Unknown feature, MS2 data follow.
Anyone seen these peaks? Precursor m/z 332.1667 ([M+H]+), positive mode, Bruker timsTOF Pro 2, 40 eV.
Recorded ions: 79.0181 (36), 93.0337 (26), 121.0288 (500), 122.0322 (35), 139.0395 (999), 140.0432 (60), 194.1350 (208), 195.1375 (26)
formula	C19H22FNO3
rdbe	9
smiles	Cc1oc(CN2CCC(Cc3ccccc3F)CC2)cc1C(=O)O
